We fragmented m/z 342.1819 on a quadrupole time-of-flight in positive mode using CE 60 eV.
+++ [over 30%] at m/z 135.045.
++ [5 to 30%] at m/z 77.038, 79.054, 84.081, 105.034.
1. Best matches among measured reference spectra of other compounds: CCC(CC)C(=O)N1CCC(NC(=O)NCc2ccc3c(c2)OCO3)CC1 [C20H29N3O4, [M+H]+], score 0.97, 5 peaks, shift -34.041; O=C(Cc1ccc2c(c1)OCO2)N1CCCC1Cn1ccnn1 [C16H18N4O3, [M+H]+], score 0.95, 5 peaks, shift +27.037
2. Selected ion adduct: [M+H]+
3. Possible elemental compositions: C16H24FN3O4 (-1.4 ppm), C19H23N3O3 (+2.0 ppm), C12H20FN9O2 (+6.5 ppm), C9H27N9OS2 (-9.9 ppm); 42 CHNOPSFCl formulas within 10 ppm
4. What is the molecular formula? C19H23N3O3
5. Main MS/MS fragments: 135.045 C8H7O2+, 84.081 C5H10N+, 77.038 C6H5+
6. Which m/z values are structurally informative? 135.045 = methylenedioxybenzyl or methoxybenzoyl; 77.038 = phenyl
7. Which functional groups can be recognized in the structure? amide, benzene ring, pyrrolidine, pyrazole
8. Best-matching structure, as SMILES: C1Oc2ccc(CCC(=O)N3CCCC3Cn3cc(C)cn3)cc2O1
